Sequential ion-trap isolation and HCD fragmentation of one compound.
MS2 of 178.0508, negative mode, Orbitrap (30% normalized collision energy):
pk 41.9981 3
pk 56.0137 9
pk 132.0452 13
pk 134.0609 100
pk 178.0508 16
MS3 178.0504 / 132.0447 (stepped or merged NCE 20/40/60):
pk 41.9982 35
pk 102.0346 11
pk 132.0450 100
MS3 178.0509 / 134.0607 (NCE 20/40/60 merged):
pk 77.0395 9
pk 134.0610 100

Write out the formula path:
C9H8NO3-, minus CH2O2 gives C8H6NO-
C9H8NO3-, minus CO2 gives C8H8NO-
Q: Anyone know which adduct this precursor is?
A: [M-H]-
Q: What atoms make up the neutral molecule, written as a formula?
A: C9H9NO3
Q: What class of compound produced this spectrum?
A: Benzoic acids and derivatives
Q: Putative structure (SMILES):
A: O=C(O)CNC(=O)c1ccccc1
Q: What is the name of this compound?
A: Hippuric acid
